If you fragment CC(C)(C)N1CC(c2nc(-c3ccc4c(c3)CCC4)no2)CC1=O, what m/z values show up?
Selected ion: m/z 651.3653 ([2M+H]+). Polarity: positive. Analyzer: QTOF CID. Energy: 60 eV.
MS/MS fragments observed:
major (>30%)	159.0928 270.1246
moderate (5-30%)	84.0447 112.0400 213.1031 225.1032 241.0968 253.0974
